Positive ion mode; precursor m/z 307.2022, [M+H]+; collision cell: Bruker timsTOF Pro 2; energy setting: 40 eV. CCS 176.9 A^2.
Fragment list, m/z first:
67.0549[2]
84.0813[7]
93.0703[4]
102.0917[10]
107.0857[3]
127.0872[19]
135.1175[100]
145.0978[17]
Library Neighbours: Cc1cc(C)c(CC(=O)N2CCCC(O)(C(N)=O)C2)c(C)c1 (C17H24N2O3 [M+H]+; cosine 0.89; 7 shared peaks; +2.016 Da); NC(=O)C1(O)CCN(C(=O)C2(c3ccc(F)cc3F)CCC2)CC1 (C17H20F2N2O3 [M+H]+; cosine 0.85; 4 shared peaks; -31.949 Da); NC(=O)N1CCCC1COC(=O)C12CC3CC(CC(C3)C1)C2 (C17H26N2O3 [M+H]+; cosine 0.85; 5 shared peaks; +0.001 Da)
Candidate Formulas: C17H26N2O3 (+1.9 ppm), C15H31O4P (-3.5 ppm), C16H31ClO3 (-4.1 ppm); 15 CHNOPSFCl formulas within 10 ppm
Formula: C17H26N2O3
Groups: ester, urea, pyrrolidine
Name: (1-carbamoylpyrrolidin-2-yl)methyl adamantane-2-carboxylate
Smiles: N1(C(N)=O)CCCC1COC(=O)C1C2CC3CC(C2)CC1C3
